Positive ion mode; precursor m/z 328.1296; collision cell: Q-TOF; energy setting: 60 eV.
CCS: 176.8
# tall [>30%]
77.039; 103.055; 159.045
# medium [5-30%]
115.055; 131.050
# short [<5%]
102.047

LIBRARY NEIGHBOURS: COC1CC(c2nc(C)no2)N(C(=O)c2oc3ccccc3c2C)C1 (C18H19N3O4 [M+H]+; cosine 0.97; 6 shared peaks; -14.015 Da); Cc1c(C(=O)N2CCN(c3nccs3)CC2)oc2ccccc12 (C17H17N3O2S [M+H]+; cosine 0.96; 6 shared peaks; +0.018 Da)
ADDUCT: [M+H]+
FORMULA: C17H17N3O4
PRECURSOR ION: C17H18N3O4+
FRAGMENTS: 159.045 C10H7O2+; 103.055 C8H7+; 77.039 C6H5+
DIAGNOSTIC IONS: 77.039 = phenyl
GROUPS: amide; benzene ring; morpholine; furan
NAME: 3-(5-methyl-1,3,4-oxadiazol-2-yl)-4-(3-methyl-1-benzofuran-2-carbonyl)morpholine
SMILES: c12ccccc1oc(C(=O)N1CCOCC1c1nnc(C)o1)c2C
